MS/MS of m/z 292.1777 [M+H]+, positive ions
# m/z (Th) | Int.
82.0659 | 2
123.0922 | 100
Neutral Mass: 291.1695
Formula: C14H21N5O2
Smiles: CC(=O)NC(C)(C)c1noc(C(C)c2c(C)n[nH]c2C)n1
Instrument: Bruker timsTOF Pro 2
Collision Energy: 40 eV
Ccs: 172.0
